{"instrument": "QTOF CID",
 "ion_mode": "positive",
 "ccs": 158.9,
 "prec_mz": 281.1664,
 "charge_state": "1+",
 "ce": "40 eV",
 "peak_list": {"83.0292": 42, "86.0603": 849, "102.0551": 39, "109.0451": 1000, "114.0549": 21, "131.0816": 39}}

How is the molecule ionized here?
[M+H]+
What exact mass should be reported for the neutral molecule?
280.1587
Precursor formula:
C15H22FN2O2+
Which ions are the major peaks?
131.0816 C5H11N2O2+; 109.0451 C7H6F+; 102.0551 C4H8NO2+; 86.0603 C4H8NO+
What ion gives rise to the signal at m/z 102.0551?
C4H8NO2+
Which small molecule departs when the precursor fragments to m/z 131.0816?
C10H11F
Hallmark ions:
109.0451 = fluorobenzyl
Composition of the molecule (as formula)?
C15H21FN2O2
Degree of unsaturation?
6
Functional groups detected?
amide, tertiary amine, benzene ring, morpholine, aryl fluoride
Can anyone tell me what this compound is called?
4-[4-(3-fluorophenyl)butan-2-yl]morpholine-2-carboxamide
Proposed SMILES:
C1C(C(N)=O)OCCN1C(C)CCc1cccc(F)c1
